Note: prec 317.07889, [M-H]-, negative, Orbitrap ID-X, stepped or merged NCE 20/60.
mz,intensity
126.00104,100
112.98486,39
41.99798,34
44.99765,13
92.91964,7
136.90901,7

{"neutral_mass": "318.0861", "formula": "C16H18N2OS2", "precursor_ion": "C16H17N2OS2-", "diagnostic_ions": "41.99798 = cyanate", "name": "N-(2-sec-butylphenyl)-N'-(2-thienylcarbonyl)thiourea", "smiles": "CCC(C)c1ccccc1NC(=S)NC(=O)c1cccs1"}
